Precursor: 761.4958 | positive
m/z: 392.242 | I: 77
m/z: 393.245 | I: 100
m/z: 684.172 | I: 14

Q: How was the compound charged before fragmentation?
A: [2M+Na]+
Q: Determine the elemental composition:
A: C21H31N5O
Q: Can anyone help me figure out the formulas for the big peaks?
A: 392.242 C21H31N5NaO+
Q: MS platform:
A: Bruker timsTOF Pro 2
Q: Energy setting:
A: 60 eV
Q: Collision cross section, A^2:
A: 269.1
